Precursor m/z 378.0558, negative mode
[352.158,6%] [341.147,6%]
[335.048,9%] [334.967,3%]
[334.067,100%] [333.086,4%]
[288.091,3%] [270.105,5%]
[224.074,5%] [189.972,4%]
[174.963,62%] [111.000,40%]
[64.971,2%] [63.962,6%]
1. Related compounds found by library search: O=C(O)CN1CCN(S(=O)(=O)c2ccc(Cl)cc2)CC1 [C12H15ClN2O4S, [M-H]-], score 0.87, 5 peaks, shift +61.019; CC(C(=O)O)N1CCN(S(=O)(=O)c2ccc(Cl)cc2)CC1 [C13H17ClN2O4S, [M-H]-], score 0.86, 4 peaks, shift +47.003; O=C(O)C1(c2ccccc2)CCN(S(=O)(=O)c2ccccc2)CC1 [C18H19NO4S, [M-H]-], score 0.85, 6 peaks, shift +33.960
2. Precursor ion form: [M-H]-
3. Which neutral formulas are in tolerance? C18H15ClFNO5 (+2.1 ppm), C18H18ClNO4S (-3.8 ppm), C13H15ClF5NO4 (+5.5 ppm); 154 CHNOPSFCl formulas within 10 ppm
4. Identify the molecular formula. C18H18ClNO4S
5. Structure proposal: O=C(O)C1(c2ccccc2)CCN(S(=O)(=O)c2cccc(Cl)c2)CC1
6. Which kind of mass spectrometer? Bruker timsTOF Pro 2
7. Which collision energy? 20/40/60 eV combined
8. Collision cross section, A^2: 193.5
